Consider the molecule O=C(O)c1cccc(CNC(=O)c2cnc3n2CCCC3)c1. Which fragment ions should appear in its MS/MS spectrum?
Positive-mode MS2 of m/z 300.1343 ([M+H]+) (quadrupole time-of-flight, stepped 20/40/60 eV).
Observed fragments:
# mz,abundance,Annotation
77.039,3,C6H5+
81.045,11,C4H5N2+
82.053,8,C4H6N2+
107.024,5,C5H3N2O+
121.076,3,C7H9N2+
122.084,2,C7H10N2+
123.092,21,C7H11N2+
135.045,17,C8H7O2+
149.072,20,C8H9N2O+
164.082,4,C8H10N3O+
166.098,2,C8H12N3O+
282.124,8,C16H16N3O2+
300.135,100,C16H18N3O3+
CCS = 173.1
